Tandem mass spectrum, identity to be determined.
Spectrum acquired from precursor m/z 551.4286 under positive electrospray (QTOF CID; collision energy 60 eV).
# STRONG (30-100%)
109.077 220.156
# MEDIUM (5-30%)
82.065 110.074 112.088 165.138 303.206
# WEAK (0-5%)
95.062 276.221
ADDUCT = [2M+H]+
FORMULA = C15H25N5
SMILES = Cc1n[nH]cc1CNCc1c(C)nn(C(C)(C)C)c1C
